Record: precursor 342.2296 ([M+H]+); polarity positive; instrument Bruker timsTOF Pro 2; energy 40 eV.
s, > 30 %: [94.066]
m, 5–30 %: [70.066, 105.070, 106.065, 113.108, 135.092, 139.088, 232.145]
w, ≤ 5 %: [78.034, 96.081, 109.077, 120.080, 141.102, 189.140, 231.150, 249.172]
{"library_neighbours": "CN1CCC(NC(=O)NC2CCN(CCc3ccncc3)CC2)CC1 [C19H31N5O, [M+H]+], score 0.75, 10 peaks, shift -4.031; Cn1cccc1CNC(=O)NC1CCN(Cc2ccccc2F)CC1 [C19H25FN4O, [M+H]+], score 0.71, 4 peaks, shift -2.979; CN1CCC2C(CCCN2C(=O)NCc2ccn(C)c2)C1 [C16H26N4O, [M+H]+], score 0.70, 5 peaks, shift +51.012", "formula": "C19H27N5O", "groups": "tertiary amine; urea; pyridine; piperidine", "smiles": "N(C(=O)NCc1ccn(C)c1)C1CCN(CCc2ccncc2)CC1"}
